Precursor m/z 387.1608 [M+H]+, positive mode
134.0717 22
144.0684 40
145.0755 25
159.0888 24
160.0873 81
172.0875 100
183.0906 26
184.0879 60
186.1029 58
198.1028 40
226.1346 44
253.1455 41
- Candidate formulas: C14H25ClF2N4O4 (+0.7 ppm), C18H22N6O2S (+2.7 ppm), C17H23F5O4 (+4.9 ppm); 110 CHNOPSFCl formulas within 10 ppm
- Give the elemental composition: C18H22N6O2S
- What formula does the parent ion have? C18H23N6O2S+
- Going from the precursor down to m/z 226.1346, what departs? C4H7N3O2S
- Best-matching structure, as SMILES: Cc1ccc2ncnc(N3CCCC(c4n[nH]cc4NS(C)(=O)=O)C3)c2c1
- What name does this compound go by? N-{3-[1-(6-methylquinazolin-4-yl)piperidin-3-yl]-1H-pyrazol-4-yl}methanesulfonamide
- Instrument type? Bruker timsTOF Pro 2
- Collision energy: 60 eV
- CCS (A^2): 184.6
